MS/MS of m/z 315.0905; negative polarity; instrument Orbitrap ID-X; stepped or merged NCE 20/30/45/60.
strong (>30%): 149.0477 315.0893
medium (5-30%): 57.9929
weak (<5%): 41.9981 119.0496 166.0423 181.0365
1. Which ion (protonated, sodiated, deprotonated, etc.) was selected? [M-H]-
2. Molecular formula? C17H17ClN2O2
3. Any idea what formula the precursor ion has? C17H16ClN2O2-
4. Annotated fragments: 57.9929 CNO2-
5. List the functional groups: amide; aniline nitrogen; benzene ring; aryl chloride
6. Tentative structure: O=C(NO)c1ccc(CN2CCCc3cc(Cl)ccc32)cc1
